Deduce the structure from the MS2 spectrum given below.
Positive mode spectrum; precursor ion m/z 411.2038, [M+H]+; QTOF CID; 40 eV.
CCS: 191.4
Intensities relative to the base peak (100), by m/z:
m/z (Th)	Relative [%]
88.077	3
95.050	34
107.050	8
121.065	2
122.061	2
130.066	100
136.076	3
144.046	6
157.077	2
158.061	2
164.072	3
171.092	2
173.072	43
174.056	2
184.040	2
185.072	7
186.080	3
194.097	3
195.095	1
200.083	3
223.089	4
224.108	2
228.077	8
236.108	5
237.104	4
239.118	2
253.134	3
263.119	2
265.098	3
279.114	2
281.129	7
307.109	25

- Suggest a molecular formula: C22H26N4O4
- Name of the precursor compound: 1-({[2-(5-methylfuran-2-yl)-2-(morpholin-4-yl)ethyl]carbamoyl}methyl)-1H-indole-3-carboxamide
- Annotated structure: Cc1ccc(C(CNC(=O)Cn2cc(C(N)=O)c3ccccc32)N2CCOCC2)o1
